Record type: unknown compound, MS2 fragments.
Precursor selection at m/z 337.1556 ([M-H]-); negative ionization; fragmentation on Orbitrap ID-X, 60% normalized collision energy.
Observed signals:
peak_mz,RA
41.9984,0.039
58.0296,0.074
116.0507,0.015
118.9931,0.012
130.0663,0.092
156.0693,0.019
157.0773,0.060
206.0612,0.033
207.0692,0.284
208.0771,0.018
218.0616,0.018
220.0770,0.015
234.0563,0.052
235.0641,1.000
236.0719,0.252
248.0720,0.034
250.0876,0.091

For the [M-H]- case the neutral comes to 337.1556 + 1.0073 = 338.1629 Da.
5 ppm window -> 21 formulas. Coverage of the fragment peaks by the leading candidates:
C12H23F5N2O3 0.0 ppm, 89%
C20H22N2O3 -0.5 ppm, 99%
C15H23ClN6O +2.0 ppm, 82%
C14H23N6O2P +2.6 ppm, 84%
C13H19FN8O2 +4.1 ppm, 99%
Tied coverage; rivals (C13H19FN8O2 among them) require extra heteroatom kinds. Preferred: C20H22N2O3, -0.5 ppm, RDBE 11.
Subformula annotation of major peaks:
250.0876 C16H12NO2-, loss of C4H9NO
248.0720 C16H10NO2-, loss of C4H11NO
157.0773 C10H9N2-, loss of C10H12O3
130.0663 C9H8N-, loss of C11H13NO3
58.0296 C2H4NO-, loss of C18H17NO2
41.9984 CNO-, loss of C19H21NO2; cyanate
Annotation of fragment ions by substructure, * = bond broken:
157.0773 *NCC(*)c1c[nH]c2ccccc12
130.0663 *C(*)c1c[nH]c2ccccc12
58.0296 *NC(C)=O
Structure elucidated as COc1cccc(C(CNC(C)=O)c2c[nH]c3ccccc23)c1OC; its formula is C20H22N2O3.
